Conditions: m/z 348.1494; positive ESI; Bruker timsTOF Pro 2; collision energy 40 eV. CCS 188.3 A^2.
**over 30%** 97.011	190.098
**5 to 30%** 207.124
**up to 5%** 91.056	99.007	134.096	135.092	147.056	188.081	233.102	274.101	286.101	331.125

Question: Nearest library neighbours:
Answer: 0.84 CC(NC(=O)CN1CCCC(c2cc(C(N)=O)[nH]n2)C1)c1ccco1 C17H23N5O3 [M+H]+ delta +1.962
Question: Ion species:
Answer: [M+H]+
Question: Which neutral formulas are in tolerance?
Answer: C12H24ClF2N3O4 (-0.6 ppm), C16H21N5O2S (+1.5 ppm), C8H17F4N9O2 (-5.8 ppm), C13H22ClF4N3O (+9.7 ppm); 63 CHNOPSFCl formulas within 10 ppm
Question: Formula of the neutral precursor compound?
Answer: C16H21N5O2S
Question: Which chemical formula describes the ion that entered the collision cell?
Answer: C16H22N5O2S+
Question: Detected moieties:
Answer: amide, tertiary amine, piperidine, thiophene, pyrazole
Question: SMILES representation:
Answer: N(Cc1cccs1)C(=O)CN1CCCC(c2cc(C(N)=O)[nH]n2)C1
